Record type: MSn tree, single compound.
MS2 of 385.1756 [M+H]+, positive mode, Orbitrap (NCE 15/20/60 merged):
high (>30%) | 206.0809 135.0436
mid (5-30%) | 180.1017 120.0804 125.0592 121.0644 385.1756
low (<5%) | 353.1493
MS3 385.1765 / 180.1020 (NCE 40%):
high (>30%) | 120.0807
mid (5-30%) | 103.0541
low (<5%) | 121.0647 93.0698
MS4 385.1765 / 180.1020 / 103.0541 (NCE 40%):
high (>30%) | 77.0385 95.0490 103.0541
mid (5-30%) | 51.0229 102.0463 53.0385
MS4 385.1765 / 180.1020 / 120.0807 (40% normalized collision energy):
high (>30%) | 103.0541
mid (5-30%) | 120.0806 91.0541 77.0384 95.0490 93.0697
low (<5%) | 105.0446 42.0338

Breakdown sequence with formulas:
C21H25N2O5+, minus C11H11NO3 gives C10H14NO2+, minus C2H7NO2 gives C8H7+
C21H25N2O5+, minus C11H11NO3 gives C10H14NO2+, minus C2H4O2 gives C8H10N+
Assigned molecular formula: C21H24N2O5
Write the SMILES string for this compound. COC(=O)C(Cc1ccccc1)NC(=O)CCNC(=O)c1cccc(OC)c1
